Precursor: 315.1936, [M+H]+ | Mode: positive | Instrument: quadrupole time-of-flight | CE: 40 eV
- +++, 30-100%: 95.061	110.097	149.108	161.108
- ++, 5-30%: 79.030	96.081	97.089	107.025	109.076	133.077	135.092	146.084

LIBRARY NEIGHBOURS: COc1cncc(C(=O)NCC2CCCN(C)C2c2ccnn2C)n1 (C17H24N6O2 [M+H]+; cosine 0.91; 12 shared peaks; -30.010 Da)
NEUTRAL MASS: 314.1855
CANDIDATE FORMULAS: C16H22N6O (+2.6 ppm), C15H26N2O5 (+6.8 ppm), C10H27ClN6O3 (+9.6 ppm); 23 CHNOPSFCl formulas within 10 ppm
FORMULA: C16H22N6O
FRAGMENTS: 161.108 C10H13N2+; 149.108 C9H13N2+; 135.092 C8H11N2+; 133.077 C8H9N2+; 110.097 C7H12N+; 107.025 C5H3N2O+; 95.061 C5H7N2+; 79.030 C4H3N2+
SMILES: C1(CNC(=O)c2cnccn2)CCCN(C)C1c1ccnn1C
